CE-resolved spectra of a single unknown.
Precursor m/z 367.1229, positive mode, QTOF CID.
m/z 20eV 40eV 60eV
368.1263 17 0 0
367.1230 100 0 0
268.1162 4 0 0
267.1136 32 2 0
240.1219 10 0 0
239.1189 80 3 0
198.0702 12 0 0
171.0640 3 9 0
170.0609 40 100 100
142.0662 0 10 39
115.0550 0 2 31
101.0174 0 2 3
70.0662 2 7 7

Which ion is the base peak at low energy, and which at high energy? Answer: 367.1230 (C19H19N4O2S+) and 170.0609 (C11H8NO+), respectively.
Adduct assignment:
[M+H]+
Write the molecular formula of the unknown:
C19H18N4O2S
Candidate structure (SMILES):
O=C(Nc1nccs1)C1CCCN1C(=O)Cc1cnc2ccccc2c1
